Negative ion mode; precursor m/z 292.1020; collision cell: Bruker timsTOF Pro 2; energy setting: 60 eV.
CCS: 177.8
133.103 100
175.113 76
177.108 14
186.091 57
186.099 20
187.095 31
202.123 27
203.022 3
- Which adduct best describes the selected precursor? [M-H]-
- Molecular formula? C15H19NO3S
- Contained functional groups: carboxylic acid; amide; thioether; benzene ring
- Name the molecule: 3-(4-tert-butylbenzoyl)-1,3-thiazolidine-4-carboxylic acid
- Molecular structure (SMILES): CC(C)(C)c1ccc(C(=O)N2CSCC2C(=O)O)cc1
